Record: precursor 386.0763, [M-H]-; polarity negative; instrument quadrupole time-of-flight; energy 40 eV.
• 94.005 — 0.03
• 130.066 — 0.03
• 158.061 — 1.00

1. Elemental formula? C17H17N5O2S2
2. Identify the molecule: 1-(3-methylphenyl)-4-oxo-N-[5-(propylsulfanyl)-1,3,4-thiadiazol-2-yl]-1,4-dihydropyridazine-3-carboxamide
3. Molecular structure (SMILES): CCCSc1nnc(NC(=O)c2nn(-c3cccc(C)c3)ccc2=O)s1
